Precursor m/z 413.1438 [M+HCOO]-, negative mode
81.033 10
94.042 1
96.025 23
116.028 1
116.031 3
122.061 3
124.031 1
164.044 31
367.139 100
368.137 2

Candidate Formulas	C17H19F3N4O2 (-1.1 ppm), C14H20N6O6 (+3.2 ppm), C14H20F4N4O3 (-4.2 ppm); 92 CHNOPSFCl formulas within 10 ppm
Formula	C17H19F3N4O2
Smiles	O=C(NCc1ccccc1OC1CCC1)Nc1ccn(CC(F)(F)F)n1
Instrument	Bruker timsTOF Pro 2
Collision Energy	20/40/60 eV combined
Ccs	199.9
